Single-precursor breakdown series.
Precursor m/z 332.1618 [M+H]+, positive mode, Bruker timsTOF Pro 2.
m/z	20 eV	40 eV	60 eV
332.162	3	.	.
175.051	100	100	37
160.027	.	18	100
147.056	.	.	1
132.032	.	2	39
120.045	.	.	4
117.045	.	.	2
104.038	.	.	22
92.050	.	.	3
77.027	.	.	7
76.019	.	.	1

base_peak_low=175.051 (C9H7N2O2+); base_peak_high=160.027 (C8H4N2O2+)
FRAGMENTS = 175.051 C9H7N2O2+; 160.027 C8H4N2O2+; 132.032 C7H4N2O+; 104.038 C6H4N2+
FORMULA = C17H21N3O4
SMILES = CCOC(=O)C1CCCN(C(=O)c2cnn3cccc(OC)c23)C1
NAME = ethyl (3R)-1-{4-methoxypyrazolo[1,5-a]pyridine-3-carbonyl}piperidine-3-carboxylate
